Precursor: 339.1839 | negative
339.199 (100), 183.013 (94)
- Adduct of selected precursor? [M+Cl]-
- Possible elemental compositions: C13H29ClN6 (+0.9 ppm), C18H28N2O2 (-1.9 ppm), C11H25FN8O (+3.2 ppm), C11H28N8S (-4.2 ppm)
- Neutral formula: C18H28N2O2
- Which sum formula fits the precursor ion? C18H28ClN2O2-
- Instrument: Orbitrap ID-X
- Which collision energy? stepped or merged NCE 15/20/60
